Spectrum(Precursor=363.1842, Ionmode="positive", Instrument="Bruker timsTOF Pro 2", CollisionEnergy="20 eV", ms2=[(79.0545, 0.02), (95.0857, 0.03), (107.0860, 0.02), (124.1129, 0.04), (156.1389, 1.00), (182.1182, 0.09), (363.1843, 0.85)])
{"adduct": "[M+H]+", "formula": "C20H27ClN2O2", "rdbe": "8", "groups": "methoxy; urea; benzene ring; aryl chloride", "smiles": "COCC1(C2CCC2)CN(C(=O)NC2CC(c3cccc(Cl)c3)C2)C1"}
